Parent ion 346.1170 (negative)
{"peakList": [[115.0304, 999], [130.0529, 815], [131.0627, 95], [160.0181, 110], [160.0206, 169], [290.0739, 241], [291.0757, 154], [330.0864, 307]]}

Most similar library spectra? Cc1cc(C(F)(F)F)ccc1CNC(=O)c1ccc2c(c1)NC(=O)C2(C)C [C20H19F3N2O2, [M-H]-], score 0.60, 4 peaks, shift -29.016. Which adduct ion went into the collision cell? [M-H]-. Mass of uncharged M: 347.1245. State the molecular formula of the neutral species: C18H16F3N3O. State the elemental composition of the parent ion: C18H15F3N3O-. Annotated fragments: 330.0864 C17H11F3N3O-, 290.0739 C17H9FN3O-, 130.0529 C8H6N2-. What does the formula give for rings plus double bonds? 11. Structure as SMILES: Cc1ccc(NC(=O)c2ccc3c(c2)nc(C)n3C)cc1C(F)(F)F. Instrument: Bruker timsTOF Pro 2. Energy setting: 60 eV. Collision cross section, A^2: 187.1.
